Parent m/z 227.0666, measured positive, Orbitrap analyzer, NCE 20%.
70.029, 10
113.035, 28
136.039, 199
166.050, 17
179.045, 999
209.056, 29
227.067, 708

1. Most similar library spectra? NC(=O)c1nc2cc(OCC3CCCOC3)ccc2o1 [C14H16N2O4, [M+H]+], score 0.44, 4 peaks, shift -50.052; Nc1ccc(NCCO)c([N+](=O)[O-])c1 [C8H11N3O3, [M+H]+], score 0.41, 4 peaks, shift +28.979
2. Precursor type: [M+H]+
3. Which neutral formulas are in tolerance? C5H6F4N6 (+1.4 ppm), C9H10N2O5 (+1.6 ppm), C7H12F2N2O2S (+2.5 ppm); 10 CHNOPSFCl formulas within 5 ppm
4. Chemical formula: C9H10N2O5
5. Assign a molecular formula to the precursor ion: C9H11N2O5+
6. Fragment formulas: 179.045 C8H7N2O3+; 136.039 C7H6NO2+
7. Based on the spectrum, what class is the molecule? Organoheterocyclic compounds > Diazines > Pyrimidines and pyrimidine derivatives
8. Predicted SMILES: O=c1ccn2c(n1)OC1C(O)C(CO)OC12
9. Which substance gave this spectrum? (6S)-5-hydroxy-4-(hydroxymethyl)-3,7-dioxa-1,9-diazatricyclo(6.4.0.02,6)dodeca-8,11-dien-10-one
